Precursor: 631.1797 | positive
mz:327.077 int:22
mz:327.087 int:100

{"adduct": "[2M+Na]+", "neutral_mass": "304.0960", "formula": "C17H12N4O2", "instrument": "Bruker timsTOF Pro 2", "collision_energy": "20 eV", "ccs": "236.8"}
